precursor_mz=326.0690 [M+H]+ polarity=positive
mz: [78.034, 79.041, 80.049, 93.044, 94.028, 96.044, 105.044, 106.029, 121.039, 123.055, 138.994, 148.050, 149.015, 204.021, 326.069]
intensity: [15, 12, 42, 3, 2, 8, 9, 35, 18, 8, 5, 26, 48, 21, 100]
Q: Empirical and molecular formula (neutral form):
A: C17H12ClN3O2
Q: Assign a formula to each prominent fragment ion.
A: 204.021 C11H7ClNO+, 149.015 C9H6Cl+, 148.050 C7H6N3O+, 121.039 C6H5N2O+, 106.029 C6H4NO+, 80.049 C5H6N+, 79.041 C5H5N+, 78.034 C5H4N+
Q: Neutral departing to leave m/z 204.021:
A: C6H6N2O
Q: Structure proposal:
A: c1ncccc1C(=O)NN=Cc1ccc(-c2ccc(Cl)cc2)o1
Q: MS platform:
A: Orbitrap ID-X
Q: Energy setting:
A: merged NCE 20/30/60
